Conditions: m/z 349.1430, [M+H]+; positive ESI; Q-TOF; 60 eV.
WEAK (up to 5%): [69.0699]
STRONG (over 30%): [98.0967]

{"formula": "C17H21ClN4O2", "precursor_ion": "C17H22ClN4O2+", "fragments": "98.0967 C6H12N+", "rdbe": "9", "smiles": "CC1CCNC(C(=O)NC(C)c2noc(-c3ccc(Cl)cc3)n2)C1"}
